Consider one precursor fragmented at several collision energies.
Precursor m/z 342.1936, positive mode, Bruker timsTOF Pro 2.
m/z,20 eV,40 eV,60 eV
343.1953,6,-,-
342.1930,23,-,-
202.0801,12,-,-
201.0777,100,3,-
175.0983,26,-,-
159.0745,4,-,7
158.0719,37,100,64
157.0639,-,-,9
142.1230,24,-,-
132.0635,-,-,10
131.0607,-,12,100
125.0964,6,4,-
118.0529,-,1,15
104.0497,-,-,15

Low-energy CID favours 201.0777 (C10H9N4O+), whereas high-energy CID favours 131.0607 (C8H7N2+).
{"adduct": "[M+H]+", "fragments": "201.0777 C10H9N4O+; 175.0983 C9H11N4+; 158.0719 C9H8N3+; 142.1230 C8H16NO+; 131.0607 C8H7N2+; 118.0529 C7H6N2+; 104.0497 C7H6N+", "formula": "C18H23N5O2", "smiles": "CC1(C)C(NC(=O)NCc2cccnc2-n2cccn2)C2CCOC21"}
